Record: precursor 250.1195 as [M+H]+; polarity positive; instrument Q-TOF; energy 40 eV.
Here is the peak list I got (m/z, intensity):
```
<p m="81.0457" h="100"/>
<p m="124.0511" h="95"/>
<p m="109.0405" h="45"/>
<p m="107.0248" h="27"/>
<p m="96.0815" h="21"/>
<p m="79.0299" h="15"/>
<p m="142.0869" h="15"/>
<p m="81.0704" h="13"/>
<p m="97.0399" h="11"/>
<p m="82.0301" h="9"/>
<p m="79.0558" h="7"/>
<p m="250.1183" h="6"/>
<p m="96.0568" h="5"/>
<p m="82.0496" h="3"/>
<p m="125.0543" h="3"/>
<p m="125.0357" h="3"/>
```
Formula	C12H15N3O3
Smiles	O=C(NC1CCC(C(=O)O)CC1)c1ccnnc1
